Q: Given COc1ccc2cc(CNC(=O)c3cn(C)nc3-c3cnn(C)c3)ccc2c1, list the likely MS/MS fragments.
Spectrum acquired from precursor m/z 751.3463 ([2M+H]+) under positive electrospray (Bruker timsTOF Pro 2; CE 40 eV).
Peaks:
Intermediate (5-30%): 171.081 / 189.078. Dominant (>30%): 376.177.
Ion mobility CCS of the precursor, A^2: 266.2
